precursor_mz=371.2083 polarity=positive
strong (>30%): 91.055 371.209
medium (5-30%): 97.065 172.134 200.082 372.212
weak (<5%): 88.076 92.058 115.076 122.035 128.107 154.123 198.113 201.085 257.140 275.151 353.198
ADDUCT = [M+H]+
FORMULA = C20H26N4O3
DIAGNOSTIC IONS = 91.055 = benzyl/tropylium
SMILES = CC1CN(C(=O)Nc2cnn(Cc3ccccc3)c2)CC2(CCOC2C)O1
INSTRUMENT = Bruker timsTOF Pro 2
COLLISION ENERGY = 20/40/60 eV combined
CCS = 199.7
